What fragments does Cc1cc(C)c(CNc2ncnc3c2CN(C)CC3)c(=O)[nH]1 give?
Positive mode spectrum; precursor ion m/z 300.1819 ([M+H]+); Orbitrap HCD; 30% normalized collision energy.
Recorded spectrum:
- high (over 30%): 122.0712 [C6H8N3+] 136.0757 [C8H10NO+] 165.1135 [C8H13N4+] 257.1398 [C14H17N4O+]
- mid (5 to 30%): 300.1822 [C16H22N5O+]
